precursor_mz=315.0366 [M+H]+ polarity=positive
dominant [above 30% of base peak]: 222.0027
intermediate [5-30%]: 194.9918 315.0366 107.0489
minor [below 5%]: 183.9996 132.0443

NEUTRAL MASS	314.0296
CANDIDATE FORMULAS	C14H10N4OS2 (-0.9 ppm), C11H11N2O7P (-3.4 ppm), C12H11ClN2O6 (-3.9 ppm), C16H11ClN2OS (+4.0 ppm), C17H9F2O2P (-4.8 ppm); 47 CHNOPSFCl formulas within 5 ppm
FORMULA	C14H10N4OS2
PRECURSOR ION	C14H11N4OS2+
SMILES	c1cccc(OCc2nn3c(-c4cccs4)nnc3s2)c1
INSTRUMENT	Orbitrap ID-X
COLLISION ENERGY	NCE 30
